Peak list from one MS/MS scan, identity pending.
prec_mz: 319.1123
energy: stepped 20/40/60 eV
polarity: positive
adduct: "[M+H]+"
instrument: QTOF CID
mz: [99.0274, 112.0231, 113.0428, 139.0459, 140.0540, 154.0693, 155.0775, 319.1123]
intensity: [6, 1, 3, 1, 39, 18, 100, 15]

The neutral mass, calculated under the [M+H]+ assumption, is 319.1123 - 1.0073 = 318.1050 Da.
Mass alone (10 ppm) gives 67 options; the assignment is C16H18N2O3S, error +3.8 ppm, RDBE 9.
Assigned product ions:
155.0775 C8H13NS+, loss of C8H6NO3
154.0693 C8H12NS+, loss of C8H7NO3
140.0540 C7H10NS+, loss of C9H9NO3
Our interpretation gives 5-[(4-tert-butyl-1,3-thiazol-2-yl)methoxy]-3,4-dihydro-2H-1,4-benzoxazin-3-one (C16H18N2O3S): c1ccc2c(c1OCc1nc(C(C)(C)C)cs1)NC(=O)CO2
Exact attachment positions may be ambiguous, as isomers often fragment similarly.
